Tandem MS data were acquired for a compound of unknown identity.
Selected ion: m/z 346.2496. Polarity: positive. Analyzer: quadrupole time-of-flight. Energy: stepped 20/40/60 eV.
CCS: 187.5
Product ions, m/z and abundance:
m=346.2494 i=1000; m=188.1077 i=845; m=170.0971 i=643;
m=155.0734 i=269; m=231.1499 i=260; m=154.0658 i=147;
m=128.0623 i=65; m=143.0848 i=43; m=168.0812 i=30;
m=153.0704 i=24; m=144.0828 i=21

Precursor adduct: [M+H]+. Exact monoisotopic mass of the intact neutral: 345.2416. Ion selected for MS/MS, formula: C20H32N3O2+. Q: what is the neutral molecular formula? C20H31N3O2. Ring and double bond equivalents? 7. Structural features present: amide, tertiary amine, aniline nitrogen, benzene ring, morpholine, pyrrolidine. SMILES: Cc1ccc(N2CCCC2)c(C(=O)NCCN2CCOCC2(C)C)c1. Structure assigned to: N-[2-(3,3-dimethylmorpholin-4-yl)ethyl]-5-methyl-2-(pyrrolidin-1-yl)benzamide.
